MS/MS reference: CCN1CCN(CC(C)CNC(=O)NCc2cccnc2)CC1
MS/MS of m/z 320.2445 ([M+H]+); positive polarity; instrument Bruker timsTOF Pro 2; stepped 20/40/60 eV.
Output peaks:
72.0807:7[C4H10N+] 84.0817:3[C5H10N+] 92.0505:8[C6H6N+] 93.0575:7[C6H7N+] 127.1235:6[C7H15N2+] 135.0562:68[C7H7N2O+] 141.1030:6[C7H13N2O+] 169.1705:5[C10H21N2+] 186.1968:11[C10H24N3+] 206.1290:21[C11H16N3O+] 212.1762:100[C11H22N3O+] 320.2448:60[C17H30N5O+]
